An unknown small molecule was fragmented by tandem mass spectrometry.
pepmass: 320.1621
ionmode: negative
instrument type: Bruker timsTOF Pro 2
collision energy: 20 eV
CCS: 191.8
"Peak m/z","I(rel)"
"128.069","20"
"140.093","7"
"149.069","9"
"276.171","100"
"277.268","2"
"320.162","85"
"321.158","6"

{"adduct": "[M-H]-", "neutral_losses": "CO2 (carbon dioxide) to 276.171", "formula": "C16H23N3O4", "smiles": "O=C(O)CC1CCCN1C(=O)CCc1nc(C2CCCC2)no1"}
